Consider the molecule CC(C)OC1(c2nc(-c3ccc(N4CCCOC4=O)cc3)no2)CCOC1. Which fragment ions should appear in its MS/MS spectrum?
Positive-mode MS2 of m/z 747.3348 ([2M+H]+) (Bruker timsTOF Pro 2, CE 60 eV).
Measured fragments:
│ peak_mz │ Relative │
│ 87.045 │ 7 │
│ 146.072 │ 20 │
│ 172.051 │ 7 │
│ 218.094 │ 15 │
│ 242.093 │ 4 │
│ 244.072 │ 5 │
│ 260.104 │ 12 │
│ 302.151 │ 25 │
│ 332.124 │ 7 │
│ 346.140 │ 4 │
│ 374.172 │ 100 │
Collision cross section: 280.5
